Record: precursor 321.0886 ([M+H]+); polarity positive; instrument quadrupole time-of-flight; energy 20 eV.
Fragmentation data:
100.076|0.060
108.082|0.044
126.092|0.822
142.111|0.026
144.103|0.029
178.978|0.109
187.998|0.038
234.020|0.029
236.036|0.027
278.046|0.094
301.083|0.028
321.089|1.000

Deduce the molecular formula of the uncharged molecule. C13H15F3N2O2S. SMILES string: C1CN(C2CN(C(=O)c3cscc3C(F)(F)F)C2)CC1O. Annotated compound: 1-{1-[4-(trifluoromethyl)thiophene-3-carbonyl]azetidin-3-yl}pyrrolidin-3-ol.
